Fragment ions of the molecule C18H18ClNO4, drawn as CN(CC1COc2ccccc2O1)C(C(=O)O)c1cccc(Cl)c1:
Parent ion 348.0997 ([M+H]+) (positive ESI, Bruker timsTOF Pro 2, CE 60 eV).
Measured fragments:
Strong, >30%:
77.039 [C6H5+],113.016 [C6H6Cl+]
Medium, 5-30%:
91.055 [C7H7+],121.029 [C7H5O2+],125.016 [C7H6Cl+],134.037,136.052,141.011 [C7H6ClO+],147.045 [C9H7O2+]
Weak, <5%:
109.029 [C6H5O2+],152.027 [C8H7ClN+],194.074 [C11H13ClN+]
